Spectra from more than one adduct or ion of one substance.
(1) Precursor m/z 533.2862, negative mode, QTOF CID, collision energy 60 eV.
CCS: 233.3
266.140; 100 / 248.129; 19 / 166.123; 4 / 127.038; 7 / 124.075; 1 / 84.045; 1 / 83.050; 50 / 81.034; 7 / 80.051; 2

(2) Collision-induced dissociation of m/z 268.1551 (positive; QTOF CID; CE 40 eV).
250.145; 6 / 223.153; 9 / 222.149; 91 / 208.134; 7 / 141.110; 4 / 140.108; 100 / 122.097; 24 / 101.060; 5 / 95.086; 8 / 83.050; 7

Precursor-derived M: 267.1467 from 533.2862 as [2M-H]-; 267.1478 from 268.1551 as [M+H]+.
What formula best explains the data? C14H21NO4
Main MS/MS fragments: from the [2M-H]- precursor, 266.140 C14H20NO4-, 248.129 C14H18NO3-, 127.038 C6H7O3-, 83.050 C5H7O-, 81.034 C5H5O-
What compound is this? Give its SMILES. O=C(O)CCCCC(=O)N1CC2C3CCC(O3)C2C1
